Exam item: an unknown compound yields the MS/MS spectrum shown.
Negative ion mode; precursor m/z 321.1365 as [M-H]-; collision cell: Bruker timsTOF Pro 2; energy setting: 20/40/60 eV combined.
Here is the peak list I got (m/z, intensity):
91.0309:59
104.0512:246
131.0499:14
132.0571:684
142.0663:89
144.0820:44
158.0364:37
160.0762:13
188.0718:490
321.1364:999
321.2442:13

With [M-H]- as the ion type, we get M = 321.1365 + 1.0073 = 322.1438.
Within 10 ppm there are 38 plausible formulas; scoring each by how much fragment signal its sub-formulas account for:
C15H19FN4O3 -1.1 ppm, 100%
C18H18N4O2 +2.5 ppm, 100%
C13H19ClN8 +5.1 ppm, 100%
Peak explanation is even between C18H18N4O2 and C13H19ClN8. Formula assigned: C18H18N4O2 (+2.5 ppm, RDBE 12).
Fragment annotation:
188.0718 C11H10NO2-, loss of C7H7N3
144.0820 C10H10N-, loss of C8H7N3O2
142.0663 C10H8N-, loss of C8H9N3O2
132.0571 C7H6N3-, loss of C11H11NO2
104.0512 C7H6N-, loss of C11H11N3O2
What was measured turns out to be Cc1cccc(C)c1C(=O)NCC(=O)Nc1ccc2c[nH]nc2c1, i.e. C18H18N4O2.
